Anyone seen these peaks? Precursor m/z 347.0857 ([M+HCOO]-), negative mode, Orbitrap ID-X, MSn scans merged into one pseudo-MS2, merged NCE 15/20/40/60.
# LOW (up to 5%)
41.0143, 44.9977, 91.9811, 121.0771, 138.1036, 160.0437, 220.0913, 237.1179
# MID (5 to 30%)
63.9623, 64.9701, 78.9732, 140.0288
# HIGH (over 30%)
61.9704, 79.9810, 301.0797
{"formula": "C11H18N4O2S2", "smiles": "NS(=O)(=O)CC1CCCN(c2nc(C3CC3)ns2)C1"}
